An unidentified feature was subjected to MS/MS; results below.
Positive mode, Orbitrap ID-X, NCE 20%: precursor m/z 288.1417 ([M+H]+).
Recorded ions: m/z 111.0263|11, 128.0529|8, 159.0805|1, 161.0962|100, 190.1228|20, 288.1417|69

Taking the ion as [M+H]+, the neutral mass is 288.1417 - 1.0073 = 287.1344 Da.
My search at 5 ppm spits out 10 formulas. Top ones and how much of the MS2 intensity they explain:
C17H21NOS +0.1 ppm, 100%
C7H19F2N7OS +1.5 ppm, 92%
C14H22FNO2S -3.8 ppm, 99%
Since C17H21NOS explains more fragment intensity than any rival, it was chosen (+0.1 ppm, RDBE 8).
Product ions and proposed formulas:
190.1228 C12H16NO+, loss of C5H6S
161.0962 C11H13O+, loss of C6H9NS
128.0529 C6H10NS+, loss of C11H12O
111.0263 C6H7S+, loss of C11H15NO
Each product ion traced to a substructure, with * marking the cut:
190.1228 *CNC1CCc2c(cccc2OC)C1
161.0962 *C1CCc2c(cccc2OC)C1
128.0529 *NCCc1cccs1
111.0263 *CCc1cccs1
Chemical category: Benzenoids > Tetralins
Annotation: COc1cccc2c1CCC(NCCc1cccs1)C2, C17H21NOS
